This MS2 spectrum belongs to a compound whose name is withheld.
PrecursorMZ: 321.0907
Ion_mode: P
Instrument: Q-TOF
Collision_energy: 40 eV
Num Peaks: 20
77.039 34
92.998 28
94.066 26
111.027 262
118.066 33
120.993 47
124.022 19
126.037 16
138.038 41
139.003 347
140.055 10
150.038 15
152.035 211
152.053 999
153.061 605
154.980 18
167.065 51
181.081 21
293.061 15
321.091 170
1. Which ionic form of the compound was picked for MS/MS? [M+H]+
2. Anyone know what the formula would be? C15H16N2O4S
3. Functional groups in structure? carboxylic acid, amide, furan, thiazole
4. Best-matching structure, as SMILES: Cc1nc2c(s1)C(N(C)C(=O)c1cc(C(=O)O)co1)CCC2
5. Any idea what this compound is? 5-[methyl(2-methyl-4,5,6,7-tetrahydro-1,3-benzothiazol-7-yl)carbamoyl]furan-3-carboxylic acid
